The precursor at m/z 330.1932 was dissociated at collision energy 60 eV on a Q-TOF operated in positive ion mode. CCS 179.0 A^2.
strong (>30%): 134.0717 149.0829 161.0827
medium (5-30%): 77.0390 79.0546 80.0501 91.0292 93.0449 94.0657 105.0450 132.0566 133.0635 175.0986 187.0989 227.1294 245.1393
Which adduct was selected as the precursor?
[M+H]+
What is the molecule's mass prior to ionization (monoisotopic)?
329.1852
Which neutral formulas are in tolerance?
C17H23N5O2 (+2.3 ppm), C9H27N7O4S (+4.3 ppm), C13H29ClFN3O3 (-6.8 ppm); 27 CHNOPSFCl formulas within 10 ppm
Neutral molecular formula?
C17H23N5O2
Which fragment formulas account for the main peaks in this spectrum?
175.0986 C9H11N4+; 161.0827 C8H9N4+; 149.0829 C7H9N4+; 134.0717 C7H8N3+; 79.0546 C6H7+
Name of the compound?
2-[1-(4-cyano-5,6-dimethylpyridazin-3-yl)piperidin-4-yl]-N-cyclopropyl-2-hydroxyacetamide
Translate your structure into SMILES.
C(=O)(NC1CC1)C(O)C1CCN(c2nnc(C)c(C)c2C#N)CC1
